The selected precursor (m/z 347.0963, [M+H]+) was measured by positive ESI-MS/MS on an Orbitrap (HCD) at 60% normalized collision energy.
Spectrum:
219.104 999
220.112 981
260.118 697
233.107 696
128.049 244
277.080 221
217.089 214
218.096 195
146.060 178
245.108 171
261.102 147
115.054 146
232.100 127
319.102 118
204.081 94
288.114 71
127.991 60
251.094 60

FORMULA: C19H14N4OS
SMILES: Cc1ccccc1-c1cc(C(=O)Nc2nncs2)c2ccccc2n1
